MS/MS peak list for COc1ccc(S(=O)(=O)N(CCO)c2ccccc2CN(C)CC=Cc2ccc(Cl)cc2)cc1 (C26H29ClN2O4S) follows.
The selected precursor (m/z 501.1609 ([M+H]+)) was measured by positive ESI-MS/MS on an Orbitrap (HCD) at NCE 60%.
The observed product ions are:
180.058:11[C10H11ClN+] 151.031:100[C9H8Cl+] 148.076:8[C9H10NO+] 147.091:5[C9H11N2+] 133.065:6[C9H9O+] 118.065:14[C8H8N+] 116.062:62[C9H8+] 115.054:50[C9H7+]
